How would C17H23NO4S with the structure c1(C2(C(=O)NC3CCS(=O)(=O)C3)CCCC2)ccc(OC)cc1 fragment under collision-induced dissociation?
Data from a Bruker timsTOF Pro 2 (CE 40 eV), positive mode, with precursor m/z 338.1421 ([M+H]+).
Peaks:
low abundance (below 5%) at m/z 67.0546; 116.0501.
less abundant (5-30%) at m/z 144.0451.
abundant (above 30% of base peak) at m/z 121.0650; 175.1121.
CCS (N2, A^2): 178.8
